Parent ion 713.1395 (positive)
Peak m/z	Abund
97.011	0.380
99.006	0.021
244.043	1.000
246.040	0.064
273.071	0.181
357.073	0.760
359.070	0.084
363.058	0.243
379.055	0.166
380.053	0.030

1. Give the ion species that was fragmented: [2M+H]+
2. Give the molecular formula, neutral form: C18H16N2O2S2
3. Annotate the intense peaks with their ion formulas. 244.043 C13H10NO2S+; 97.011 C5H5S+
4. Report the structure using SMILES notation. O=C(NCc1cccs1)c1cccc(C(=O)NCc2cccs2)c1
5. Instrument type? Bruker timsTOF Pro 2
6. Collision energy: stepped 20/40/60 eV
7. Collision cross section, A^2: 261.3
